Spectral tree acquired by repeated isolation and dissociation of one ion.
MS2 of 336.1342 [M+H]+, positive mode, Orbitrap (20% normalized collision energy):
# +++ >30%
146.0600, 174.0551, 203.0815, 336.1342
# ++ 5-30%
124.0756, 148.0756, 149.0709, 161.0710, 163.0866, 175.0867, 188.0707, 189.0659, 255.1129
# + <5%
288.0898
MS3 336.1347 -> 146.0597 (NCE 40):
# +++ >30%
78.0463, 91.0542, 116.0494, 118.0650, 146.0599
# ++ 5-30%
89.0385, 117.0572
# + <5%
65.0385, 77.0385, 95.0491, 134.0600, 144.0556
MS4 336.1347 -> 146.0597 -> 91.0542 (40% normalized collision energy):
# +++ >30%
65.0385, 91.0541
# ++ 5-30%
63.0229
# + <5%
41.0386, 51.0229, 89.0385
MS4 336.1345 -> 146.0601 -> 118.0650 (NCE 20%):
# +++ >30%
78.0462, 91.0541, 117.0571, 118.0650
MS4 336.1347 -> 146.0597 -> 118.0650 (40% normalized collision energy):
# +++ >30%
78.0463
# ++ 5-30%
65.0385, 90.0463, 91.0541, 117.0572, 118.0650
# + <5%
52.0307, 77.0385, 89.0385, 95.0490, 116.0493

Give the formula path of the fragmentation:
C19H18N3O3+ -(C10H10N2O2)-> C9H8NO+ -(C2HNO)-> C7H7+
C19H18N3O3+ -(C10H10N2O2)-> C9H8NO+ -(CO)-> C8H8N+
C19H18N3O3+ -(C10H10N2O2)-> C9H8NO+ -(CO)-> C8H8N+
{"formula": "C19H17N3O3", "smiles": "o1c(NCc2cc(-c3ccccc3OC)no2)nc2cc(C)ccc12"}
